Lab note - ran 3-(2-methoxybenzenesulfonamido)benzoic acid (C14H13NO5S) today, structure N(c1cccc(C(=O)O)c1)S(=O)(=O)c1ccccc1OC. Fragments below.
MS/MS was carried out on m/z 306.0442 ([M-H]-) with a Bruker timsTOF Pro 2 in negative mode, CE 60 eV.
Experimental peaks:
77.0393 24 C6H5-
90.0354 143 C6H4N-
91.0426 248 C6H5N-
92.0264 415 C6H4O-
92.0506 331 C6H6N-
93.0345 551 C6H5O-
107.0372 68
108.0218 999
153.0574 59
154.0665 240
156.0585 37
156.9963 124 C6H5O3S-
166.0660 35
181.0537 385
182.0612 405
Ion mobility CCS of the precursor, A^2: 164.7
